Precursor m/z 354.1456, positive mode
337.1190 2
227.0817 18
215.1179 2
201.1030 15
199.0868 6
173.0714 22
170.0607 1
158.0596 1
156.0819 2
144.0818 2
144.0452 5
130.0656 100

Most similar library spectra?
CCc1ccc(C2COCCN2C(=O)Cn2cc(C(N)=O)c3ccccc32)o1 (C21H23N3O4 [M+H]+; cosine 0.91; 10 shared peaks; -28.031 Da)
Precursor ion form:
[M+H]+
Neutral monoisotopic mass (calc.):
353.1376
What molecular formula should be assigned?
C19H19N3O4
Annotate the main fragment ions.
227.0817 C13H11N2O2+; 173.0714 C10H9N2O+; 130.0656 C9H8N+
Class-specific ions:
130.0656 = indolylmethyl (quinolinium)
Index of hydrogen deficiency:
12
What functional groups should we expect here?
amide, benzene ring, indole, morpholine, furan
Tentative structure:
NC(=O)c1cn(CC(=O)N2CCOCC2c2ccco2)c2ccccc12
Instrument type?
Bruker timsTOF Pro 2
Which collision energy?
40 eV
CCS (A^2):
186.2
